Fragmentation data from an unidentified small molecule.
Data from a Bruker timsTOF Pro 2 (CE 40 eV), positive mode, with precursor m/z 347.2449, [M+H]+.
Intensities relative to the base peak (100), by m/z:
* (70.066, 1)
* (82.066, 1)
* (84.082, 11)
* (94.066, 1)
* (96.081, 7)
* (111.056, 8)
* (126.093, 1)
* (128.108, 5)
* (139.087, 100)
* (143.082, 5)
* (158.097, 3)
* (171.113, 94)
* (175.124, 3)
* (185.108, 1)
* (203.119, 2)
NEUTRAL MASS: 346.2369
FRAGMENTS: 171.113 C8H15N2O2+; 139.087 C7H11N2O+; 84.082 C5H10N+
DIAGNOSTIC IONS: 84.082 = tetrahydropyridinium (piperidine type)
FORMULA: C19H30N4O2
RDBE: 7
GROUPS: methoxy; tertiary amine; aniline nitrogen; urea; benzene ring; piperidine; pyrrolidine
SMILES: COCCN1CCC(NC(=O)N2CCCC(Nc3ccccc3)C2)C1
NAME: N-[1-(2-methoxyethyl)pyrrolidin-3-yl]-3-(phenylamino)piperidine-1-carboxamide
